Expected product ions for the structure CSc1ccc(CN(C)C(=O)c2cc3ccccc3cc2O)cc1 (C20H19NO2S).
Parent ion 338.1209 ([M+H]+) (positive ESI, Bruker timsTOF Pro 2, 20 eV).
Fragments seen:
m/z	Intensity	Ion
137.042	999	C8H9S+
171.045	77	C11H7O2+
139.039	55
338.121	22	C20H20NO2S+
CCS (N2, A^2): 183.4
